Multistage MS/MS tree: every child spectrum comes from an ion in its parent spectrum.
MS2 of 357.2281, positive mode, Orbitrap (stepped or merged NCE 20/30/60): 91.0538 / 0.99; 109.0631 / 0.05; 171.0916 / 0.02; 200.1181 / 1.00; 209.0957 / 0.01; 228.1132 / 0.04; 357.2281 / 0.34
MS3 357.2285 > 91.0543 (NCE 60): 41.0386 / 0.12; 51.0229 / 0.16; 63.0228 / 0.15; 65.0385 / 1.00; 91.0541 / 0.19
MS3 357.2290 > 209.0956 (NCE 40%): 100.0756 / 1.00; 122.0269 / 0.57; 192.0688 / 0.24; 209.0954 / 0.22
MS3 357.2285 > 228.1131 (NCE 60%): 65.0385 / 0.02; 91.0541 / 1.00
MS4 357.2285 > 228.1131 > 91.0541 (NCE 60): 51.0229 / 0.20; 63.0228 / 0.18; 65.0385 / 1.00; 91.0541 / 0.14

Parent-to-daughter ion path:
C20H29N4O2+ -(C13H22N4O2)-> C7H7+
C20H29N4O2+ -(C7H15NO)-> C13H14N3O+ -(C6H7N3O)-> C7H7+
Precursor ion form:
[M+H]+
Which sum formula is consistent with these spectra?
C20H28N4O2
Which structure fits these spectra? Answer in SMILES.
CC(NC(=O)C(N)Cc1cn(Cc2ccccc2)cn1)C1CCOCC1
